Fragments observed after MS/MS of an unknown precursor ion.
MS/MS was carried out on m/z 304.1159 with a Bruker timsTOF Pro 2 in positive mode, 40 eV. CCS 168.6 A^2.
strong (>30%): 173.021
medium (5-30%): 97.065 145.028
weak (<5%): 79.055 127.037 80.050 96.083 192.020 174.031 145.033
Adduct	[M+H]+
Formula	C14H16F3NO3
Smiles	O=C(NCC1(O)CCOCC1)c1ccc(C(F)(F)F)cc1
